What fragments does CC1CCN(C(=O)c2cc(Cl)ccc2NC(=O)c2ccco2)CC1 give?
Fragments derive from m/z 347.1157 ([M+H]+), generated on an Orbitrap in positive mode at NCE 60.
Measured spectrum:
'100.112' '100.0'; '179.985' '99.0'; '95.013' '13.8'; '248.011' '9.6'; '123.995' '7.9'; '197.996' '5.0'
